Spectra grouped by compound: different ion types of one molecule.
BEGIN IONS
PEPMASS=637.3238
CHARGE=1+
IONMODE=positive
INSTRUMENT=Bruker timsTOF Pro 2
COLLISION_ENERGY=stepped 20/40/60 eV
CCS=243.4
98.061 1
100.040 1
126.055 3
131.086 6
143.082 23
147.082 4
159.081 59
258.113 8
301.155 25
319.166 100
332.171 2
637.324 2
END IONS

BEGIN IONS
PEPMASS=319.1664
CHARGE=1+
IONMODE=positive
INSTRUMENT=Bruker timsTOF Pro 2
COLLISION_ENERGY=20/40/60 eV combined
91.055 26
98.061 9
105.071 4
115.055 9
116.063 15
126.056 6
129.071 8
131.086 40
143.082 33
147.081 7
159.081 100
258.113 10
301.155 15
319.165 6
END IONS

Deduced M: 318.1583 from 637.3238 as [2M+H]+, 318.1591 from 319.1664 as [M+H]+.
What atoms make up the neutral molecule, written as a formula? C17H22N2O4. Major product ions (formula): from the [M+H]+ precursor, 159.081 C11H11O+, 143.082 C6H11N2O2+, 131.086 C10H11+, 116.063 C9H8+, 91.055 C7H7+. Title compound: 3-[(1-methyl-5-oxopyrrolidin-3-yl)formamido]-2-[(3-methylphenyl)methyl]propanoic acid. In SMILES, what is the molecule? Cc1cccc(CC(CNC(=O)C2CC(=O)N(C)C2)C(=O)O)c1.
